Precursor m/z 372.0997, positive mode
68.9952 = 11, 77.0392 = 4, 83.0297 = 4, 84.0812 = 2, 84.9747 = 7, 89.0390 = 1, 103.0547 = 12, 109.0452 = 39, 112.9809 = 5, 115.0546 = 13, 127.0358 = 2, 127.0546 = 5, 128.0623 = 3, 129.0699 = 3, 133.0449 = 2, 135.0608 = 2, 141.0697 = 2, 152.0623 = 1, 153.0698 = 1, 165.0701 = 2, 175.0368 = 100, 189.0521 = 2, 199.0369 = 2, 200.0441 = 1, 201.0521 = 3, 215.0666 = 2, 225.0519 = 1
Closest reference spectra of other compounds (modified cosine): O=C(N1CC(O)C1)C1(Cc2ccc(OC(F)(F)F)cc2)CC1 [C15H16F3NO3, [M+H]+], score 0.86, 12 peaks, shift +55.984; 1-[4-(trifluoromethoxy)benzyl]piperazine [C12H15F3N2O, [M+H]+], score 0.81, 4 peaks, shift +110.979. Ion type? [M+H]+. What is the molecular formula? C16H16F3N3O2S. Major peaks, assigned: 175.0368 C8H6F3O+; 129.0699 C10H9+; 127.0546 C10H7+; 115.0546 C9H7+; 112.9809 C3HN2OS+; 103.0547 C8H7+; 68.9952 CF3+. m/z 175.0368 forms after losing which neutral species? C8H11N3OS. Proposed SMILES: CC1(Cc2ccc(OC(F)(F)F)cc2)CCCN1C(=O)c1csnn1. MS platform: Bruker timsTOF Pro 2. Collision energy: 60 eV. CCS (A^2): 176.4.
